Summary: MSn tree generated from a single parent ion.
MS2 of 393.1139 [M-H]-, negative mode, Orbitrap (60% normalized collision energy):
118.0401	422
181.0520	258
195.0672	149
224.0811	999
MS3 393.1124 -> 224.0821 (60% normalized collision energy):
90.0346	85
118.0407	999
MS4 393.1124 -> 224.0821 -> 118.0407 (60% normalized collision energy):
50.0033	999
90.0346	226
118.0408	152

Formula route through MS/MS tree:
C19H17N6O2S- -(C6H7N3OS)-> C13H10N3O- -(C7H6O)-> C6H4N3-
Question: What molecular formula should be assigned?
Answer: C19H18N6O2S
Question: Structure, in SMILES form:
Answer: CCc1nnc(NC(=O)COc2ccc(C)cc2-n2nc3ccccc3n2)s1
Question: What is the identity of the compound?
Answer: 2-[2-(2H-1,2,3-benzotriazol-2-yl)-4-methylphenoxy]-N-(5-ethyl-1,3,4-thiadiazol-2-yl)acetamide
